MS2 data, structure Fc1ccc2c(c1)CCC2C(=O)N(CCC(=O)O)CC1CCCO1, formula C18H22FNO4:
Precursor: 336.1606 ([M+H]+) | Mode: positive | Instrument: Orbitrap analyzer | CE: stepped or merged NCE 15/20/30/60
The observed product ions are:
> 30 %: 135.0601 [C9H8F+] / 174.1126 [C8H16NO3+] / 336.1605 [C18H23FNO4+]. 5–30 %: 70.0648 [C4H8N+] / 85.0645 [C5H9O+] / 114.0911 [C6H12NO+] / 115.0538 [C9H7+]. ≤ 5 %: 67.0539 [C5H7+] / 133.0444 [C9H6F+] / 156.1018 [C8H14NO2+] / 318.1501 [C18H21FNO3+].
